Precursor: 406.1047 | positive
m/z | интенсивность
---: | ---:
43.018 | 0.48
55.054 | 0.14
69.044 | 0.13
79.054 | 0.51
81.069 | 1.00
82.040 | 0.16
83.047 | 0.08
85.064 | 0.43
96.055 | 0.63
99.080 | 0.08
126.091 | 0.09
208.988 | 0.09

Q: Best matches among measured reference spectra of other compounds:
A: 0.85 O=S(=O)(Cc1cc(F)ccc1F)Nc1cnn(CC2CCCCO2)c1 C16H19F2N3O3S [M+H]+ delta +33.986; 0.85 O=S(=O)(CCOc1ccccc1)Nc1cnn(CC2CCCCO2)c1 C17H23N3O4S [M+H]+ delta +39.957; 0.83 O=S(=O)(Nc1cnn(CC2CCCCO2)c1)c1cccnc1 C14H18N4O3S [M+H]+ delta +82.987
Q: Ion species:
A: [M+H]+
Q: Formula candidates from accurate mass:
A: C16H18F3N3O4S (+1.0 ppm), C13H19F4N3O5S (-1.8 ppm), C21H21ClFNO2S (+2.1 ppm); 93 CHNOPSFCl formulas within 5 ppm
Q: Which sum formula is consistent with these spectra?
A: C16H18F3N3O4S
Q: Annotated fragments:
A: 96.055 C4H6N3+, 81.069 C6H9+, 79.054 C6H7+
Q: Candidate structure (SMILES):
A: O=S(=O)(Nc1cnn(CC2CCCCO2)c1)c1ccc(OC(F)(F)F)cc1
Q: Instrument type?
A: Orbitrap ID-X
Q: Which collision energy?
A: NCE 60
